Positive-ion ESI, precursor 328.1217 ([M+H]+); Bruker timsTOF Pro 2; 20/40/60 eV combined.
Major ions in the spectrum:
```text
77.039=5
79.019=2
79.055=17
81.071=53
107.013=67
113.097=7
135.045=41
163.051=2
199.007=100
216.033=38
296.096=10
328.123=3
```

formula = C15H21NO5S
smiles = COC1CCC(NS(=O)(=O)c2cccc3c2OCCO3)CC1
